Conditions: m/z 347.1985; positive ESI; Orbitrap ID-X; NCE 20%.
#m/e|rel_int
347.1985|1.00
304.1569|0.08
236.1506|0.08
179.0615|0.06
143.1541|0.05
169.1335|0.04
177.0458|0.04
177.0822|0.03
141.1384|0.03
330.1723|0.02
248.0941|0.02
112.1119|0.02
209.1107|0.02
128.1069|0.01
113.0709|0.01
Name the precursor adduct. [M+H]+. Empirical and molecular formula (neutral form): C17H23FN6O. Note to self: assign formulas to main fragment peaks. 304.1569 C15H19FN5O+; 236.1506 C11H18N5O+; 143.1541 C8H19N2+. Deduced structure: c1ccc(Nc2n[nH]nc2C(=O)N2CCN(CC(C)C)CC2)c(F)c1.
